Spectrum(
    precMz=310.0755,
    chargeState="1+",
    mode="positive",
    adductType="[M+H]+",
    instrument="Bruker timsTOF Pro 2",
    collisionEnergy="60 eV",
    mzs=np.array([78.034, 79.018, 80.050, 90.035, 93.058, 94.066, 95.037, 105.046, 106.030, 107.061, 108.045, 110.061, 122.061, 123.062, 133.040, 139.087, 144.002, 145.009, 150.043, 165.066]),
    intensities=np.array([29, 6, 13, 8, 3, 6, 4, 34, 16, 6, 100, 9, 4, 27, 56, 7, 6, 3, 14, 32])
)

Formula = C14H13ClFN3O2
Smiles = COc1ccc(CNC(=O)Nc2ccc(F)cc2Cl)cn1
Name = 1-(2-chloro-4-fluorophenyl)-3-[(6-methoxypyridin-3-yl)methyl]urea
